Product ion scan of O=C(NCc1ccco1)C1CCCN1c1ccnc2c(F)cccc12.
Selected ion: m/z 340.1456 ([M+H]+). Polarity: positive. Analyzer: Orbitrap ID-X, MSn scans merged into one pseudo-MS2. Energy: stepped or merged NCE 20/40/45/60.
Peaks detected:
113.039 13 C9H5+
140.049 47 C10H6N+
161.063 29
167.060 100 C11H7N2+
187.067 73 C11H8FN2+
195.092 13 C13H11N2+
215.098 29 C13H12FN2+
340.145 13 C19H19FN3O2+
